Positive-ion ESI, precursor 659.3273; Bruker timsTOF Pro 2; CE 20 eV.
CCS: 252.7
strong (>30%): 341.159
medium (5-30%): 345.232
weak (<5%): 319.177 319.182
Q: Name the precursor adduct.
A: [2M+Na]+
Q: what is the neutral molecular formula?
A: C16H22N4O3
